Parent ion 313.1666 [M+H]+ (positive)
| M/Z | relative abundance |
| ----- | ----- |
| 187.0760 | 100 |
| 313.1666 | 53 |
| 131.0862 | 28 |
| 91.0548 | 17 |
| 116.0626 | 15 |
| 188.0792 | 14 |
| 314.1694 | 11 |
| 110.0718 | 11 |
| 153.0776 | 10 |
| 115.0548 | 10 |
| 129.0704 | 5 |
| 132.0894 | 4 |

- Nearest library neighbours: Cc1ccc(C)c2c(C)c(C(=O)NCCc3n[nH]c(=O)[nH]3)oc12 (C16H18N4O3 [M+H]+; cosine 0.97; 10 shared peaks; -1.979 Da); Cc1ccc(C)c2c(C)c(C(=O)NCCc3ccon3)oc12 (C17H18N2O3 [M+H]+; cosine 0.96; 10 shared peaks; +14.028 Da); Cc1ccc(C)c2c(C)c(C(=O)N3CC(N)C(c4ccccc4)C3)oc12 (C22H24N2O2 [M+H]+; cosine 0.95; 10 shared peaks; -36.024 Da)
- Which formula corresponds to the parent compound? C17H20N4O2
- MS2 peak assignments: 187.0760 C12H11O2+, 131.0862 C10H11+, 116.0626 C9H8+
- Proposed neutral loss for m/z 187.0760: C5H10N4
- Which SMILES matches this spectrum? CCn1cnnc1CNC(=O)c1oc2c(C)ccc(C)c2c1C
- Assigned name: N-[(4-ethyl-4H-1,2,4-triazol-3-yl)methyl]-3,4,7-trimethyl-1-benzofuran-2-carboxamide
- Instrument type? Bruker timsTOF Pro 2
- CE: 20/40/60 eV combined
- CCS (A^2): 181.3
